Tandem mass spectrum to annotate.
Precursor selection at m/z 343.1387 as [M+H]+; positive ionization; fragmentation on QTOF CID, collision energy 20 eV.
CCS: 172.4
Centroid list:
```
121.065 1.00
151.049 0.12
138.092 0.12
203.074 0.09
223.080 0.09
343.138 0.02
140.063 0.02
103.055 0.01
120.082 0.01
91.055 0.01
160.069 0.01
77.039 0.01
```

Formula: C15H17F3N4O2
Smiles: Cn1cc(CNC(=O)NC2CCCc3occc32)c(C(F)(F)F)n1
